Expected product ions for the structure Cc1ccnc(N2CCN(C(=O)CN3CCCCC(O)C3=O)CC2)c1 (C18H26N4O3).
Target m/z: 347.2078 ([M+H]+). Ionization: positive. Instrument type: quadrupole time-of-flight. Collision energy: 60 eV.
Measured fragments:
dominant (over 30%): 85.0657 [C5H9O+],114.0918 [C6H12NO+],135.0923 [C8H11N2+]. intermediate (5 to 30%): 67.0555 [C5H7+],70.0662 [C4H8N+],92.0502 [C6H6N+],96.0815 [C6H10N+],142.0872 [C7H12NO2+].
